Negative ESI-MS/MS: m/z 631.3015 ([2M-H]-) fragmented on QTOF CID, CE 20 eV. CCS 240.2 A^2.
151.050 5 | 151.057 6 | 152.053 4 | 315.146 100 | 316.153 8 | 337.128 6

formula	C16H20N4O3
precursor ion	C32H39N8O6-
